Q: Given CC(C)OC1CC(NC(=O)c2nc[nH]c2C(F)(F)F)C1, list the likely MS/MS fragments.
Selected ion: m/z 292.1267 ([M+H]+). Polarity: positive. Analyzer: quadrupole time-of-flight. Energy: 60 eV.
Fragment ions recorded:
S above 30% of base peak:
163.0121 [C5H2F3N2O+] / 143.0056 [C5HF2N2O+] / 135.0170 [C4H2F3N2+] / 115.9948
M 5-30%:
115.0109 / 108.0060 / 87.9996 / 70.0651 [C4H8N+]
W below 5%:
167.0416 / 142.0219 / 117.0262 [C4H3F2N2+] / 90.0155
Ion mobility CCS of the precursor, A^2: 157.8
